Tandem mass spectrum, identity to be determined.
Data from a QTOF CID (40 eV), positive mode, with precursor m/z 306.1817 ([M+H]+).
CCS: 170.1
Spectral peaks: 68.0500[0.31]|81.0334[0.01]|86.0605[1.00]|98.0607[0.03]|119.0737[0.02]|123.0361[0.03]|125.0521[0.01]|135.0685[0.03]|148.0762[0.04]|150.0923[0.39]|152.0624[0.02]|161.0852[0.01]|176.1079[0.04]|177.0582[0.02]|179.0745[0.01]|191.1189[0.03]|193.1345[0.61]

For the [M+H]+ case the neutral comes to 306.1817 - 1.0073 = 305.1744 Da.
15 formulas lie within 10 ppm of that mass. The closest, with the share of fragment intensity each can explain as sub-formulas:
C9H23N9OS -0.7 ppm, 68%
C16H23N3O3 +1.6 ppm, 96%
C10H24N7O2P +5.0 ppm, 96%
C9H20FN9O2 +6.6 ppm, 95%
C14H22F3N3O +9.6 ppm, 92%
Candidate C16H23N3O3 preferred (+1.6 ppm, RDBE 7); candidates such as C10H24N7O2P achieve the same coverage only with more heteroatom kinds.
Which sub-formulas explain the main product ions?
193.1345 C11H17N2O+, loss of C5H7NO2
176.1079 C11H14NO+, loss of C5H10N2O2
150.0923 C9H12NO+, loss of C7H12N2O2
148.0762 C9H10NO+, loss of C7H14N2O2
86.0605 C4H8NO+, loss of C12H16N2O2
68.0500 C4H6N+, loss of C12H18N2O3
Candidate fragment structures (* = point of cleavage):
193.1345 *N1CCN(c2cccc(OC)c2)CC1
176.1079 *CCN(CC*)c1cccc(OC)c1
86.0605 *C1CC(O)CN1
68.0500 *C1CNC(*)C1
The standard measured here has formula C16H23N3O3 and structure COc1cccc(N2CCN(C(=O)C3CC(O)CN3)CC2)c1.
